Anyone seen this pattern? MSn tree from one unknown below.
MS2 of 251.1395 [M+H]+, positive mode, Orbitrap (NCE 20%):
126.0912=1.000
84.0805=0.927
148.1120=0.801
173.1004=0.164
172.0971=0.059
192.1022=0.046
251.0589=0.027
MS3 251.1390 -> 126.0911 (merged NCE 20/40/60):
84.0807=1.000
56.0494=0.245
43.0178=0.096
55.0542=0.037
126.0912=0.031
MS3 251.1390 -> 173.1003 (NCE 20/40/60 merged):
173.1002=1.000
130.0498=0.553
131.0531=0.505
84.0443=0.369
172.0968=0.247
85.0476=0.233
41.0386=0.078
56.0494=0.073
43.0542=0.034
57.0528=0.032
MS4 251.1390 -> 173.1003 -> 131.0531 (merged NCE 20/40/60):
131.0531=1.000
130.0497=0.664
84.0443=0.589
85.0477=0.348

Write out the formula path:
C13H19N2O3+ -(C6H7NO2)-> C7H12NO+
What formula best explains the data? C13H18N2O3. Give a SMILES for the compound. CC(=O)N1CCCCC1c1ccc(C(=O)O)n1C.
